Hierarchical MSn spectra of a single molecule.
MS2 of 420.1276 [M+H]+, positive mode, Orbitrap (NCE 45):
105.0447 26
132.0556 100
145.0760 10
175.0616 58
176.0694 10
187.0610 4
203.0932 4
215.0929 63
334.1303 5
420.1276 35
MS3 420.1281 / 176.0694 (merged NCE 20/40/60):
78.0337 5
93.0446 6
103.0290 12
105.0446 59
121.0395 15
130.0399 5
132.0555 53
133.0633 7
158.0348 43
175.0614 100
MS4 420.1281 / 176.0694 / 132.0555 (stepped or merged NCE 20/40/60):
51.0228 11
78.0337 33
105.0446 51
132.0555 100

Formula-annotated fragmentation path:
C19H17F3N5O3+, minus C11H9F3NO2 gives C8H8N4O+, minus CH2NO gives C7H6N3+
So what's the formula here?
C19H16F3N5O3
Structure, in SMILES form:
O=C(Cn1nc(-c2cccnc2)n(C2CC2)c1=O)Nc1ccc(OC(F)(F)F)cc1
